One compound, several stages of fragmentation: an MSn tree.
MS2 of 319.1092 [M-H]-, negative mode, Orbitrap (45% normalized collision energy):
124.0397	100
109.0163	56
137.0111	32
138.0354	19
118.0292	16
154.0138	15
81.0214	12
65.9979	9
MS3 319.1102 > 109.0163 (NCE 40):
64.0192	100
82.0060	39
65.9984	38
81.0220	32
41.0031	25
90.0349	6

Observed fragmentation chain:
C16H16FN2O4- -(C11H13FNO2)-> C5H3NO2-
Deduce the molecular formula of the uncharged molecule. C16H17FN2O4. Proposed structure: COc1ccc(C(C)NC(=O)c2c[nH]c(=O)cc2OC)cc1F.
